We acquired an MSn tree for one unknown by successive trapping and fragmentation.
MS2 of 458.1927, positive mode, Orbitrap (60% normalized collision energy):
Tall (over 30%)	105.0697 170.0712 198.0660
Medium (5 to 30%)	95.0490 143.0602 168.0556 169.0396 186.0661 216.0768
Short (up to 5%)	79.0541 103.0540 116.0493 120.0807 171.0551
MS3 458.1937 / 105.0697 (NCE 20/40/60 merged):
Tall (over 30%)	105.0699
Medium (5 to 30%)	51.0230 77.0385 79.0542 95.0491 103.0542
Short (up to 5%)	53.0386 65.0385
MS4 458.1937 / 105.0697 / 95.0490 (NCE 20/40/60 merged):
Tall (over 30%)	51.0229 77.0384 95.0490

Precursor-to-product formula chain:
C24H24N7O3+, minus C16H15N7O3 gives C8H9+
1. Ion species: [M+H]+
2. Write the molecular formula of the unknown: C24H23N7O3
3. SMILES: C1CCC(=O)N1Cc1ccccc1CNC(=O)Cn1cnc2c(nnn2-c2ccccc2)c1=O
